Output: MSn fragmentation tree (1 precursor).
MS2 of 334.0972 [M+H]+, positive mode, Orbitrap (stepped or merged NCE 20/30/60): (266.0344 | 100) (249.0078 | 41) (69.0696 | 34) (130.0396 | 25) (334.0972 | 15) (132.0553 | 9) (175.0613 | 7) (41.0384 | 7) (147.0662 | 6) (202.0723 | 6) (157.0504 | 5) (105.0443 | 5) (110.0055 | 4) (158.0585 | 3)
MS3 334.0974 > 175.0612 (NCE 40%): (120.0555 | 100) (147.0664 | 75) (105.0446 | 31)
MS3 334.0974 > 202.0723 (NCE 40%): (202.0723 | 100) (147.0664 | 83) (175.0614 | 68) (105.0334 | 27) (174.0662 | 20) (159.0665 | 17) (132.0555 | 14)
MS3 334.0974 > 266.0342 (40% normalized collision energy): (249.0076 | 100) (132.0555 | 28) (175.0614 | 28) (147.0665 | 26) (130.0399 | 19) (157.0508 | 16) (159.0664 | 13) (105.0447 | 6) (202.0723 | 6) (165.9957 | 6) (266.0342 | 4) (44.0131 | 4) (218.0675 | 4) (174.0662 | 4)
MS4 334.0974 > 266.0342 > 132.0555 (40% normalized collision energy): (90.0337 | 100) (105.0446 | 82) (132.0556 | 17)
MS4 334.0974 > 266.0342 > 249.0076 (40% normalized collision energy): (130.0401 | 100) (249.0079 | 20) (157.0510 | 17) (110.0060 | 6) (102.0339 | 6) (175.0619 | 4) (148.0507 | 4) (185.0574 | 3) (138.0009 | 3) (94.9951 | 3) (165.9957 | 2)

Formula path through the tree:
C14H16N5O3S+ -(C5H8O2S)-> C9H8N5O+
C14H16N5O3S+ -(C5H8)-> C9H8N5O3S+ -(H3N)-> C9H5N4O3S+
Q: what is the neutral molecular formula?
C14H15N5O3S
Suggested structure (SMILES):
CC1(NC(=O)c2ccc3c(c2)S(=O)(=O)Nc2ncnn2-3)CCC1
